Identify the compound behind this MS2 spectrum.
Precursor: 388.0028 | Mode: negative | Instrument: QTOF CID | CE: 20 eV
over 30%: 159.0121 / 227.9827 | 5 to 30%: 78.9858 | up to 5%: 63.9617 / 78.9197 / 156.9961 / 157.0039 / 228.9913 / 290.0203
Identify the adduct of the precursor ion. [M-H]-
Can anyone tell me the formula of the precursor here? C15H16BrFNO3S-
For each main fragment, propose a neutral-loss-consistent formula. 227.9827 C9H8BrFN-; 159.0121 C6H7O3S-; 78.9858 CH3O2S-
Which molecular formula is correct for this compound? C15H17BrFNO3S
Groups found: amide; benzene ring; aryl fluoride; aryl bromide
What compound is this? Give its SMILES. O=C(CC1CCS(=O)(=O)C1)N1CCCc2c(F)cc(Br)cc21
